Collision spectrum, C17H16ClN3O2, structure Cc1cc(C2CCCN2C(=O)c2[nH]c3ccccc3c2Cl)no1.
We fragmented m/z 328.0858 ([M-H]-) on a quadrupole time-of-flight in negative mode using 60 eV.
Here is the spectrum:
<peaks>
mz 82.0294, i 1.00;
mz 149.0045, i 0.30;
mz 150.0114, i 0.25;
mz 175.0060, i 0.02;
mz 159.0567, i 0.02;
mz 89.0387, i 0.02
</peaks>
Collision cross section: 176.1
